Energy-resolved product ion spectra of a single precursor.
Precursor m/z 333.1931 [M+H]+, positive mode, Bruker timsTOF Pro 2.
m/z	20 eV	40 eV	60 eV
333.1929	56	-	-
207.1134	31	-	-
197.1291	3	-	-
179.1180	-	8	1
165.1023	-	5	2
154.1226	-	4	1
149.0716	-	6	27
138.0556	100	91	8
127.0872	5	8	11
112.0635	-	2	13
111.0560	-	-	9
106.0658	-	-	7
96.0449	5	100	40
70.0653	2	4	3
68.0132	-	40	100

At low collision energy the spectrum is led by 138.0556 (C7H8NO2+); at high energy, 68.0132 (C3H2NO+) takes over.
Question: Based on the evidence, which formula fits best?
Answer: C17H24N4O3
Question: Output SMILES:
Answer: CCc1noc(C)c1C(=O)N1CCCC1c1c(C)nn(C)c1OC
Question: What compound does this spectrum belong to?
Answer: 3-ethyl-4-[2-(5-methoxy-1,3-dimethyl-1H-pyrazol-4-yl)pyrrolidine-1-carbonyl]-5-methyl-1,2-oxazole
